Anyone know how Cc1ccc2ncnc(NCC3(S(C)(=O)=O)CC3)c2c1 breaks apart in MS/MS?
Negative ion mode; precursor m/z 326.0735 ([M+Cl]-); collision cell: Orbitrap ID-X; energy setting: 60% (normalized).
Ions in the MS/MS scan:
184.0158:3
183.0119:5
119.0168:8 "C4H7O2S-"
78.9854:100 "CH3O2S-"
63.9620:23 "O2S-"
